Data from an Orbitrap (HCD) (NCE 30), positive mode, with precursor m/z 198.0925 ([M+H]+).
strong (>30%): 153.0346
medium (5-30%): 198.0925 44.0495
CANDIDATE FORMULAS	C10H12FNO2 (+0.1 ppm), C5H13ClFN5 (+4.4 ppm)
FORMULA	C10H12FNO2
FRAGMENTS	153.0346 C8H6FO2+; 44.0495 C2H6N+
SMILES	CN(C)Cc1cc(C(=O)O)ccc1F
